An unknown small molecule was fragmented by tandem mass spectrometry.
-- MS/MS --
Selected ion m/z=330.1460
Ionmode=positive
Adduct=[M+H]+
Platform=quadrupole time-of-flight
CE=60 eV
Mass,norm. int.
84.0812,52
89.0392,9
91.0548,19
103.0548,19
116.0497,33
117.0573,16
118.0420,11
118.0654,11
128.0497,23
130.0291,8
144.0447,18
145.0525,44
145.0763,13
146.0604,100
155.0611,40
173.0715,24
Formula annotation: C17H19N3O4
Please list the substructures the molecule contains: carboxylic acid; amide; benzene ring; piperidine
Canonical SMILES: Cn1nc(CC(=O)N2CCCCC2C(=O)O)c2ccccc2c1=O
